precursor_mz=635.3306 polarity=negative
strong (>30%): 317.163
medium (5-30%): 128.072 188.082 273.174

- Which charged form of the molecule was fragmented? [2M-H]-
- Exact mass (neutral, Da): 318.1692
- Which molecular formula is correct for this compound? C16H22N4O3
- How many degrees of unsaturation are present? 8
- Molecular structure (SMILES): O=C(O)C1CCCCN1C(=O)C1CCN(c2cnccn2)CC1
- Instrument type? Bruker timsTOF Pro 2
- Energy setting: 40 eV
- CCS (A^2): 253.4
